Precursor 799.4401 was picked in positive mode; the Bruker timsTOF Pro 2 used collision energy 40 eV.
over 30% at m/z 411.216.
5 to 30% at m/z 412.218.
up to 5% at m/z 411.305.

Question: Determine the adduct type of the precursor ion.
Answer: [2M+Na]+
Question: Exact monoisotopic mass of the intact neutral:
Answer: 388.2263
Question: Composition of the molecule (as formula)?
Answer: C24H28N4O
Question: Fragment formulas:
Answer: 411.216 C24H28N4NaO+
